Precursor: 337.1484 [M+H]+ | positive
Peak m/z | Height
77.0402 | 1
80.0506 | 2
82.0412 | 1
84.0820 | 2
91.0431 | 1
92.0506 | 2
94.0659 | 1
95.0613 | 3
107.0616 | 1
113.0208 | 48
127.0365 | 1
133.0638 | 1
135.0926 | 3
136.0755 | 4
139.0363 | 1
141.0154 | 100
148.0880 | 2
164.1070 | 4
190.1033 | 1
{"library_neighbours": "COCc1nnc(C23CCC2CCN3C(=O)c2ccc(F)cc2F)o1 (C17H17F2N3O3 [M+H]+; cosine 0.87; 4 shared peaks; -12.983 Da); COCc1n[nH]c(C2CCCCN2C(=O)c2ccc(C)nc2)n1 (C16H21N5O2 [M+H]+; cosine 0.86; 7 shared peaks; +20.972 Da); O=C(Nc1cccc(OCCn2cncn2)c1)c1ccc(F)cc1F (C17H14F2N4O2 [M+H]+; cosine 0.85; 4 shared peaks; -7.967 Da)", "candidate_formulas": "C20H26Cl2 (-0.1 ppm), C16H18F2N4O2 (+4.0 ppm), C9H15F3N10O (+8.6 ppm); 52 CHNOPSFCl formulas within 10 ppm", "formula": "C16H18F2N4O2", "fragments": "141.0154 C7H3F2O+; 113.0208 C6H3F2+", "diagnostic_ions": "84.0820 = tetrahydropyridinium (piperidine type)", "rdbe": "9", "groups": "amide; methoxy; benzene ring; piperidine; aryl fluoride", "smiles": "COCc1n[nH]c(C2CCCCN2C(=O)c2cc(F)ccc2F)n1", "name": "1-(2,5-difluorobenzoyl)-2-[3-(methoxymethyl)-1H-1,2,4-triazol-5-yl]piperidine", "instrument": "Bruker timsTOF Pro 2", "collision_energy": "60 eV", "ccs": "177.0"}
